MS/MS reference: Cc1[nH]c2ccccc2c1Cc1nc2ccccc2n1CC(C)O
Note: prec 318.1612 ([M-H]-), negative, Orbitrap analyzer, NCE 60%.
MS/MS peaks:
102.035 = 0.15 <C7H4N->
117.046 = 0.12 <C7H5N2->
130.066 = 0.37 <C9H8N->
131.062 = 1.00 <C8H7N2->
142.066 = 0.09 <C10H8N->
244.089 = 0.15 <C16H10N3->
258.104 = 0.24 <C17H12N3->
259.112 = 0.12
